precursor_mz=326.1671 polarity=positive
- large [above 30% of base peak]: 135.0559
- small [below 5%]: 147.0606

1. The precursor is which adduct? [M+H]+
2. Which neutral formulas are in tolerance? C19H20FN3O (+2.4 ppm), C11H21F6N3O (+2.9 ppm), C18H25ClFNO (-3.2 ppm), C14H23N5O2S (+7.9 ppm); 30 CHNOPSFCl formulas within 10 ppm
3. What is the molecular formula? C19H20FN3O
4. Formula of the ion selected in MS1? C19H21FN3O+
5. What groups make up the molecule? urea, benzene ring, pyridine, aryl fluoride
6. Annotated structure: Cc1cc(NC(=O)N2CCC(=Cc3cccc(F)c3)CC2)ccn1
7. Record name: 4-[(3-fluorophenyl)methylidene]-N-(2-methylpyridin-4-yl)piperidine-1-carboxamide
8. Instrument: Bruker timsTOF Pro 2
9. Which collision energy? 40 eV
10. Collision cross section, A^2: 189.8
